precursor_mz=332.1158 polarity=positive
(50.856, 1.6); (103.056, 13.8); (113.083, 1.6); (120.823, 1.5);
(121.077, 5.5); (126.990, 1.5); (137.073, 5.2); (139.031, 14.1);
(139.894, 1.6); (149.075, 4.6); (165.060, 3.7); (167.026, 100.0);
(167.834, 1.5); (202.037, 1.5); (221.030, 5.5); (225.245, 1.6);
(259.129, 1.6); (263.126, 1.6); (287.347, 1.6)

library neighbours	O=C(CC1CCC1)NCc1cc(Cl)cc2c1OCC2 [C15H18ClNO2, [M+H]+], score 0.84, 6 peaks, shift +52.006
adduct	[M+H-NH3]+
neutral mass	348.1353
formula	C17H21ClN4O2
fragments	167.026 C9H8ClO+; 139.031 C8H8Cl+; 103.056 C8H7+
groups	amide; benzene ring; pyrazole; aryl chloride
name	3-[(2-chloro-4,5-dimethylphenyl)formamido]-2-[(1-methyl-1H-pyrazol-4-yl)methyl]propanamide
smiles	Cc1cc(Cl)c(C(=O)NCC(Cc2cnn(C)c2)C(N)=O)cc1C
instrument	Bruker timsTOF Pro 2
collision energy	40 eV
ccs	173.6
